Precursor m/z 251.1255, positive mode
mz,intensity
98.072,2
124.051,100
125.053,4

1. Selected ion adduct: [M+H]+
2. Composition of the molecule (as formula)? C10H14N6O2
3. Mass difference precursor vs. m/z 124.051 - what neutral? C5H9N3O
4. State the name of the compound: 1-[1-(3-methyl-1,2,4-oxadiazol-5-yl)ethyl]-3-(1-methyl-1H-pyrazol-5-yl)urea
5. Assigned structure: Cc1noc(C(C)NC(=O)Nc2ccnn2C)n1
6. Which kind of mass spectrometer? Bruker timsTOF Pro 2
7. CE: 20 eV
8. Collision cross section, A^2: 158.5
